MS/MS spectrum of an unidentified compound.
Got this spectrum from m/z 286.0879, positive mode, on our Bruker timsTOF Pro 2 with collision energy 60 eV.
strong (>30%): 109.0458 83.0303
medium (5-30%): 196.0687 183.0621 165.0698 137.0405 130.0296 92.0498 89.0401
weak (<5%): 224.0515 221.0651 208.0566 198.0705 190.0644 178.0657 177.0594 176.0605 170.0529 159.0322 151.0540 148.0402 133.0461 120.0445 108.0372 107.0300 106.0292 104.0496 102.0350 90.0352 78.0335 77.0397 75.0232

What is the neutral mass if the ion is [M+H-CH3OH]+? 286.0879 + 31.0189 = 317.1068 Da.
Elemental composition C17H16FNO4 (+1.6 ppm, RDBE 10), picked from 53 formulas within 10 ppm.
Which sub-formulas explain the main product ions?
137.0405 C8H6FO+, loss of C8H7NO2
120.0445 C7H6NO+, loss of C9H7FO2
109.0458 C7H6F+, loss of C9H7NO3; fluorobenzyl
104.0496 C7H6N+, loss of C9H7FO3
92.0498 C6H6N+, loss of C10H7FO3
It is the C17H16FNO4 compound drawn as COCc1cc(NC(=O)c2cc(F)ccc2C)cc(C(=O)O)c1.
